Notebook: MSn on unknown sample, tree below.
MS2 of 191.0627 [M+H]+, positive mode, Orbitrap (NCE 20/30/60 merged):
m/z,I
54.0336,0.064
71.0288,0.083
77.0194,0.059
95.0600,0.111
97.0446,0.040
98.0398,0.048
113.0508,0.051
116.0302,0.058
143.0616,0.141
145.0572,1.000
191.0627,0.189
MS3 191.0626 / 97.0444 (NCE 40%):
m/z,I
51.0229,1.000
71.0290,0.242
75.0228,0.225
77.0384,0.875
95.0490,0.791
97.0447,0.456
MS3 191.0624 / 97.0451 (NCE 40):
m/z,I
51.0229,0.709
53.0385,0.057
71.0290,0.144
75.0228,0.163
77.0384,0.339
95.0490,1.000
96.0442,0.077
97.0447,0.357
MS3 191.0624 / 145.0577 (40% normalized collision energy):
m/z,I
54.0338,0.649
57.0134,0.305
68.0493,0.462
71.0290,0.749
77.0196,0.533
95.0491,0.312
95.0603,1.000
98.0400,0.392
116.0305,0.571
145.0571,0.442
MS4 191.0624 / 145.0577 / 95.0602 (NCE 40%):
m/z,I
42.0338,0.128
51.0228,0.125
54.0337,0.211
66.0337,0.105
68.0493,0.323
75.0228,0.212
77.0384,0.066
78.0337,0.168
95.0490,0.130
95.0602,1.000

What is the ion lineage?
C7H9F2N2O2+, minus CH2O2 gives C6H7F2N2+, minus CF2 gives C5H7N2+
Formula	C7H8F2N2O2
Smiles	Cc1cc(C(F)F)n(CC(=O)O)n1
